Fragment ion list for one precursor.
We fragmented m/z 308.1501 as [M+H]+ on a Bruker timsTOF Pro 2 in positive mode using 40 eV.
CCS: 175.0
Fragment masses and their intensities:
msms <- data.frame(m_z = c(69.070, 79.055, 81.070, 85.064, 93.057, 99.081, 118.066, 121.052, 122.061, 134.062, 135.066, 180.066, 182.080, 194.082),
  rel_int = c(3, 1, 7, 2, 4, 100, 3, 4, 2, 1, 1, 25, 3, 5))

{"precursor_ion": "C16H22NO5+", "formula": "C16H21NO5", "groups": "carboxylic acid; amide; benzene ring", "smiles": "Cc1cc(OCC(=O)O)ccc1NC(=O)C1(C)CCCOC1"}
